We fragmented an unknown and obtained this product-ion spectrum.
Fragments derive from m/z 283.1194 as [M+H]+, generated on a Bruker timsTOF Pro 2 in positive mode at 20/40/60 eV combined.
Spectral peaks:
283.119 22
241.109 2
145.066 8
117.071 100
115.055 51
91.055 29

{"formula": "C15H14N4O2", "smiles": "Cc1nc(Cc2noc(C3(c4ccccc4)CC3)n2)no1"}
